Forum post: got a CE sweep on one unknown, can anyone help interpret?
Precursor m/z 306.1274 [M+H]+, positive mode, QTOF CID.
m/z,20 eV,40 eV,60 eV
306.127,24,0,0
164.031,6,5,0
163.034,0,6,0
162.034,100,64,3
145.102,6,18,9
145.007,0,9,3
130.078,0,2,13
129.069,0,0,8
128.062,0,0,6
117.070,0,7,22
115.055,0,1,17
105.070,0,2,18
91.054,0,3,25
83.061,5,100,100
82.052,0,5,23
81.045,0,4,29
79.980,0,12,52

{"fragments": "145.102 C11H13+; 130.078 C10H10+; 117.070 C9H9+; 115.055 C9H7+; 105.070 C8H9+; 91.054 C7H7+; 83.061 C4H7N2+; 82.052 C4H6N2+", "formula": "C15H19N3O2S", "smiles": "Cn1cc(S(=O)(=O)NC2CC(C)(C)c3ccccc32)cn1"}
